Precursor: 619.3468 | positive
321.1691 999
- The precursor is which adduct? [2M+Na]+
- Write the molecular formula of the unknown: C17H22N4O
- Annotated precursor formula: C34H44N8NaO2+
- Top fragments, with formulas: 321.1691 C17H22N4NaO+
- Which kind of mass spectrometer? Bruker timsTOF Pro 2
- Collision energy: 40 eV
- Collision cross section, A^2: 248.1
